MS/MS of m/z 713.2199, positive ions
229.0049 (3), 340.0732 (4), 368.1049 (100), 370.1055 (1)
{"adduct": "[2M+Na]+", "formula": "C17H19N3O3S", "groups": "ester, amide, pyridine, pyrrolidine, thiazole", "name": "ethyl 2-methyl-1-[2-(pyridin-2-yl)-1,3-thiazole-4-carbonyl]pyrrolidine-2-carboxylate", "smiles": "CCOC(=O)C1(C)CCCN1C(=O)c1csc(-c2ccccn2)n1", "instrument": "Bruker timsTOF Pro 2", "collision_energy": "60 eV", "ccs": "252.4"}
